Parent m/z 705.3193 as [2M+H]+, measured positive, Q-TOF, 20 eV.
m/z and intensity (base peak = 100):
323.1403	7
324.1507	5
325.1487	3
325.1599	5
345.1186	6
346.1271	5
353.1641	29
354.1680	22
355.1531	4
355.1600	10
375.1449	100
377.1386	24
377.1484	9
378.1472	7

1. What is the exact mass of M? 352.1554
2. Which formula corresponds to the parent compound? C18H25ClN2O3
